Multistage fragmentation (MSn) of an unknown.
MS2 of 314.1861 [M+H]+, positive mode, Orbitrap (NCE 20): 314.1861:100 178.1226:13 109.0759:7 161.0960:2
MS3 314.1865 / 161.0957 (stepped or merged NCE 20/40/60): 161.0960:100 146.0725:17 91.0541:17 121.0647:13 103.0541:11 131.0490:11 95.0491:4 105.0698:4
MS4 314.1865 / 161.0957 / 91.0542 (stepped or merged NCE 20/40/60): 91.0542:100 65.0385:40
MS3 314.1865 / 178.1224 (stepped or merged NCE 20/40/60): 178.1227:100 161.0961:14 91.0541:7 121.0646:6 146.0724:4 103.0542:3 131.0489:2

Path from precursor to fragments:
C18H24N3O2+, minus C7H11N3O gives C11H13O+, minus C4H6O gives C7H7+
C18H24N3O2+, minus C7H8N2O gives C11H16NO+
{"formula": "C18H23N3O2", "smiles": "COc1ccc(C2CCN(C(=O)Cc3c(C)n[nH]c3C)C2)cc1"}
